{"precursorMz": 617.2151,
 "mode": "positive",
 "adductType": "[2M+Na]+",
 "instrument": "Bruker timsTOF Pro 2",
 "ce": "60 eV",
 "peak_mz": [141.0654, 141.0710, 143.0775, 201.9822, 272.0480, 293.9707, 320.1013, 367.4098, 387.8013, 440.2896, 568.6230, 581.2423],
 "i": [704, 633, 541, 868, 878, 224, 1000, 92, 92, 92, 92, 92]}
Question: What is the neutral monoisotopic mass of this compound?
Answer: 297.1132
Question: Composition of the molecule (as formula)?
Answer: C15H20ClNO3
Question: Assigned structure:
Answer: CCOC1CC(O)(CNC(=O)c2cccc(C)c2Cl)C1
